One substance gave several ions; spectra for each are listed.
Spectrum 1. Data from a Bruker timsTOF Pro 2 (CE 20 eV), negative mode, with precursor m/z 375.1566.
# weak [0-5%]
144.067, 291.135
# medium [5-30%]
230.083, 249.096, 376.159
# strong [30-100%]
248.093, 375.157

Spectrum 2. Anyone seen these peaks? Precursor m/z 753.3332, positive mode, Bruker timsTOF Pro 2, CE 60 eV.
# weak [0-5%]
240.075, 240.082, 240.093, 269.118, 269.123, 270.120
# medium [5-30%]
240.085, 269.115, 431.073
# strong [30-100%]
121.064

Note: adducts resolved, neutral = 376.1639 from 375.1566 as [M-H]-; 376.1630 from 753.3332 as [2M+H]+.
FORMULA	C19H24N2O6
FRAGMENTS	from the [2M+H]+ precursor, 269.115 C12H17N2O5+, 240.085 C11H14NO5+, 121.064 C8H9O+
SMILES	COc1ccc(CN2CC(C(=O)N3CCOC(CC(=O)O)C3)CC2=O)cc1
NAME	2-(4-{1-[(4-methoxyphenyl)methyl]-5-oxopyrrolidine-3-carbonyl}morpholin-2-yl)acetic acid
